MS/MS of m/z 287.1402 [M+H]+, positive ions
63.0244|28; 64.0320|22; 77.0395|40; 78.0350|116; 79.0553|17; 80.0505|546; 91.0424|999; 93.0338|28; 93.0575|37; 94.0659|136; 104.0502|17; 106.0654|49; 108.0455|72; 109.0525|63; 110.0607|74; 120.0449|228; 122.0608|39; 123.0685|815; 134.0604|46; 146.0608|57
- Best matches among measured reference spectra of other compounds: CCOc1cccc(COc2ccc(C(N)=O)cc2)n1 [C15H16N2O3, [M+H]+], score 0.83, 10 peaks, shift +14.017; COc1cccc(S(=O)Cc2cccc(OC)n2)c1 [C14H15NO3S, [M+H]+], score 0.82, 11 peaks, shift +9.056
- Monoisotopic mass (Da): 286.1317
- Determine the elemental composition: C16H18N2O3
- Peak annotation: 123.0685 C7H9NO+; 91.0424 C6H5N+; 80.0505 C5H6N+
- SMILES: c12ccccc1N(Cc1ccnc(OC)c1)CC(CO)O2
- Which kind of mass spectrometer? Bruker timsTOF Pro 2
- Energy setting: 60 eV
